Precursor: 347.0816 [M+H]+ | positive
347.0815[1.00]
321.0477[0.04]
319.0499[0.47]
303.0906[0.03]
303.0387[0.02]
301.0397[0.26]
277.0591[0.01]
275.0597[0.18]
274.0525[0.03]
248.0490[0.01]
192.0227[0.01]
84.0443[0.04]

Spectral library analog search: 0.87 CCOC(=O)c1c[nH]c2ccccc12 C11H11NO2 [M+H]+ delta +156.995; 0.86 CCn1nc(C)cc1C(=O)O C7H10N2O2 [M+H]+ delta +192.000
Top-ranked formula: C15H14N4O4S
Which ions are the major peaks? 319.0499 C13H11N4O4S+; 303.0906 C14H15N4O2S+; 301.0397 C13H9N4O3S+; 275.0597 C12H11N4O2S+; 84.0443 C4H6NO+
Total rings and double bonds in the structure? 11
Write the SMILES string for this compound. CCOC(=O)Nc1nc2ccc(NC(=O)c3cc(C)no3)cc2s1
Name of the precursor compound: ethyl N-[6-(3-methyl-1,2-oxazole-5-amido)-1,3-benzothiazol-2-yl]carbamate
MS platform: Bruker timsTOF Pro 2
Which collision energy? 20 eV
Collision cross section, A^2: 186.8
